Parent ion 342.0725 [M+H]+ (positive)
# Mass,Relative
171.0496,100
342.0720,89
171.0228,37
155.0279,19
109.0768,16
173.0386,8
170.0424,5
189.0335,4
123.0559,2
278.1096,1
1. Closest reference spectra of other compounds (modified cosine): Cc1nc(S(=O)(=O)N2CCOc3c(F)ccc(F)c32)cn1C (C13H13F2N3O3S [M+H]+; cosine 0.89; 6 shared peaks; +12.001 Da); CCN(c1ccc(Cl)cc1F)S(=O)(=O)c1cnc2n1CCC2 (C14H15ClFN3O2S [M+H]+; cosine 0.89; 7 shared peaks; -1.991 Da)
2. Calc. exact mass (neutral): 341.0646
3. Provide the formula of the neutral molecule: C14H13F2N3O3S
4. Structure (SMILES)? O=S(=O)(c1cnc2n1CCC2)N1CCOc2c1ccc(F)c2F
5. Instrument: Bruker timsTOF Pro 2
6. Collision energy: 20 eV
7. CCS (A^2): 168.8
